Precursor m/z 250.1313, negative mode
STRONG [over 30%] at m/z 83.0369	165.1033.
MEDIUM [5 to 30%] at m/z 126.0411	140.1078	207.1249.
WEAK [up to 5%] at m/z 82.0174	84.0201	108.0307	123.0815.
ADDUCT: [M-H]-
NEUTRAL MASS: 251.1382
FORMULA: C11H17N5O2
FRAGMENTS: 207.1249 C10H15N4O-, 140.1078 C8H14NO-, 126.0411 C3H4N5O-, 123.0815 C8H11O-, 83.0369 C2H3N4-
GROUPS: amide
SMILES: NC(=O)c1n[nH]nc1NC(=O)CCC1CCCC1
NAME: 4-(3-cyclopentylpropanamido)-1H-1,2,3-triazole-5-carboxamide
INSTRUMENT: Bruker timsTOF Pro 2
COLLISION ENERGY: 40 eV
CCS: 160.9
